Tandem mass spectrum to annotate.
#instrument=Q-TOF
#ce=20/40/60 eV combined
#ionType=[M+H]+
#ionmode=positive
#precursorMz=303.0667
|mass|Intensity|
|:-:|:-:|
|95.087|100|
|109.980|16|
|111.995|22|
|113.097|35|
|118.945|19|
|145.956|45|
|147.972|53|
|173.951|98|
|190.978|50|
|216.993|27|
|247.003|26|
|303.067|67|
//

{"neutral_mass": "302.0589", "precursor_ion": "C13H17Cl2N2O2+", "fragments": "173.951 C6H2Cl2NO+; 147.972 C5H4Cl2N+; 95.087 C7H11+", "formula": "C13H16Cl2N2O2", "rdbe": "6", "groups": "amide; pyridine; aryl chloride", "smiles": "c1ncc(Cl)c(C(=O)NC2CCOC(C)(C)C2)c1Cl"}
